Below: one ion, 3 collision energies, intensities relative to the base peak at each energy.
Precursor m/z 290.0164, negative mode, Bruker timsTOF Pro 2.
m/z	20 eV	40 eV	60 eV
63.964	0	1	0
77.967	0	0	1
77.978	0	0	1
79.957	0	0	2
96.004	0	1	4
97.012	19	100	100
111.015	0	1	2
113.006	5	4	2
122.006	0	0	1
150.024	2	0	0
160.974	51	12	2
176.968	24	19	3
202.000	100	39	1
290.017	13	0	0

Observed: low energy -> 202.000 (C7H8NO2S2-) base peak; high energy -> 97.012 (C5H5S-) base peak.
ADDUCT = [M-H]-
FRAGMENTS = 202.000 C7H8NO2S2-; 160.974 C5H5O2S2-; 97.012 C5H5S-
FORMULA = C10H13NO5S2
SMILES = s1c(C)ccc1S(=O)(=O)N1CCOCC1C(=O)O
